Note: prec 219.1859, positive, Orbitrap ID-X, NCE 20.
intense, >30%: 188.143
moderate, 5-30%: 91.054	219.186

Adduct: [M+H]+
Formula: C14H22N2
Fragments: 188.143 C13H18N+; 91.054 C7H7+
Neutral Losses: CH5N (methylamine) to 188.143
Smiles: CNC1CN(Cc2ccccc2)CCC1C
Name: 1-BENZYL-N,4-DIMETHYLPIPERIDIN-3-AMINE
